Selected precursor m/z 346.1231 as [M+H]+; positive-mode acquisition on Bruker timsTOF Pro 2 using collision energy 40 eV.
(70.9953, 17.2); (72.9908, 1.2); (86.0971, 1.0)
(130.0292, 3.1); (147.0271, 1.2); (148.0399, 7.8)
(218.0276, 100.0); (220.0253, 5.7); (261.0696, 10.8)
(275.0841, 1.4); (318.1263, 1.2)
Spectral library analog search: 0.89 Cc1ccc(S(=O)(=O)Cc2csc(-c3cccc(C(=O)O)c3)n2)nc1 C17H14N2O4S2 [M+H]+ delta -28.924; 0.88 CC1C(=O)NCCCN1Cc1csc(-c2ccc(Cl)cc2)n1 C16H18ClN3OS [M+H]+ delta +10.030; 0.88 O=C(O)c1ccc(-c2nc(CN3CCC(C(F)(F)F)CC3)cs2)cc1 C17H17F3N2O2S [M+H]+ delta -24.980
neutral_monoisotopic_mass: 345.1147
Formulas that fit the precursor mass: C22H16FNO2 (-2.0 ppm), C17H19N3O3S (+3.2 ppm), C9H24ClN7OS2 (-4.1 ppm), C10H19F3N5O3P (-5.6 ppm), C17H22ClF2NS (+8.3 ppm); 70 CHNOPSFCl formulas within 10 ppm
Which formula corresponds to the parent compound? C17H19N3O3S
Major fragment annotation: 261.0696 C13H13N2O2S+; 218.0276 C11H8NO2S+
Deduced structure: CC1(C)C(=O)NCCN1Cc1csc(-c2cccc(C(=O)O)c2)n1
Can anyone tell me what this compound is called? 3-{4-[(2,2-dimethyl-3-oxopiperazin-1-yl)methyl]-1,3-thiazol-2-yl}benzoic acid
